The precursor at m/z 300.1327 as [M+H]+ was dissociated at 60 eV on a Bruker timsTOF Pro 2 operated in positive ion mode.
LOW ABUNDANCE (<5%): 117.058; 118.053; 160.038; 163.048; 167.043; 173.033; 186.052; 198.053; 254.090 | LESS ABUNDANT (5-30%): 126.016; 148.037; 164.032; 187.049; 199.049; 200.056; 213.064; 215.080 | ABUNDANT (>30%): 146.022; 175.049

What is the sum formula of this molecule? C14H16F3N3O. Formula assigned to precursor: C14H17F3N3O+. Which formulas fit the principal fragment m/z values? 200.056 C9H7F3N2+, 199.049 C9H6F3N2+, 187.049 C8H6F3N2+, 175.049 C7H6F3N2+, 146.022 C6H3F3N+. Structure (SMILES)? O=C1CCCN1C1CCN(c2cc(C(F)(F)F)ccn2)C1. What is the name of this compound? 1'-[4-(trifluoromethyl)pyridin-2-yl]-[1,3'-bipyrrolidin]-2-one.
